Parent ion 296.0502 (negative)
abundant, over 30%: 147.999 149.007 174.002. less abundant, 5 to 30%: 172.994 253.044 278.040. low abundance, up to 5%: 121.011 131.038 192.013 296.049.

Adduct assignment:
[M-H]-
Exact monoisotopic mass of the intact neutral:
297.0572
What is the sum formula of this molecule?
C15H11N3O2S
Identify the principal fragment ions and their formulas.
278.040 C15H8N3OS-, 253.044 C14H9N2OS-, 174.002 C9H4NOS-, 172.994 C9H3NOS-
Functional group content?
amide, phenol, benzene ring, pyridine, thiazole
Predicted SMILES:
NC(=O)c1cc(-c2csc(-c3cccnc3)n2)ccc1O
Instrument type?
Bruker timsTOF Pro 2
Energy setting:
40 eV
CCS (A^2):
170.6
